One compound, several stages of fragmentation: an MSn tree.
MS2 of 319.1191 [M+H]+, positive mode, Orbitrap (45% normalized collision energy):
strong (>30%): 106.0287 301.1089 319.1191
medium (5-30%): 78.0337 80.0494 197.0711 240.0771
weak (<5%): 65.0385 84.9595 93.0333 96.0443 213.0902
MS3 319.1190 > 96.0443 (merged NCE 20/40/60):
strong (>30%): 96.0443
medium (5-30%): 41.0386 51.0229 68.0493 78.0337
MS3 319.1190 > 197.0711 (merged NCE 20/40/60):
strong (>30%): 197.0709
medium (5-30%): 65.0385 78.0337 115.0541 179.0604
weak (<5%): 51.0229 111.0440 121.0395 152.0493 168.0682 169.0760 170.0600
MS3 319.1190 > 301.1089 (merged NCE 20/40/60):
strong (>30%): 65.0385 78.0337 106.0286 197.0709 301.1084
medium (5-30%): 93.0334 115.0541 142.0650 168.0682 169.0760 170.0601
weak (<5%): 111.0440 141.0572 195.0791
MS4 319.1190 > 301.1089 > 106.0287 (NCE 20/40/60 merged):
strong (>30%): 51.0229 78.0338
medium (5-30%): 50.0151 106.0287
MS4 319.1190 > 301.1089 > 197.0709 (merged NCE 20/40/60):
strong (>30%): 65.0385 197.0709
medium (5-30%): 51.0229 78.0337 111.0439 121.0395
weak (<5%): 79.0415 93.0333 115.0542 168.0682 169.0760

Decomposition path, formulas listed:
C18H15N4O2+ -(C6H6N2O)-> C12H9N2O+
C18H15N4O2+ -(H2O)-> C18H13N4O+ -(C12H9N3)-> C6H4NO+
C18H15N4O2+ -(H2O)-> C18H13N4O+ -(C6H4N2)-> C12H9N2O+
formula	C18H14N4O2
smiles	c1ccc(C(=O)Nc2ccccc2NC(=O)c2cccnc2)cn1
